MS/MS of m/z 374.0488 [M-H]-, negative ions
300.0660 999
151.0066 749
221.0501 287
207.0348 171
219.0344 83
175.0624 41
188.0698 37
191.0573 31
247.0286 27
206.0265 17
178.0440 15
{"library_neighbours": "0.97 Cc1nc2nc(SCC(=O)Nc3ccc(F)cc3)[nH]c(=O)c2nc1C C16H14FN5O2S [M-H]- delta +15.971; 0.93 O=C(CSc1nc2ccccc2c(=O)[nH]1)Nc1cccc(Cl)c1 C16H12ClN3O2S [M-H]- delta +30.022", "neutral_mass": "375.0557", "formula": "C16H14ClN5O2S", "fragments": "221.0501 C9H9N4OS-, 219.0344 C9H7N4OS-, 207.0348 C8H7N4OS-", "name": "N-(4-chlorophenyl)-2-[(6,7-dimethyl-4-oxo-3,4-dihydropteridin-2-yl)sulfanyl]acetamide", "smiles": "C(Sc1nc2nc(C)c(C)nc2c(=O)[nH]1)C(=O)Nc1ccc(Cl)cc1", "instrument": "Bruker timsTOF Pro 2", "collision_energy": "40 eV", "ccs": "249.0"}
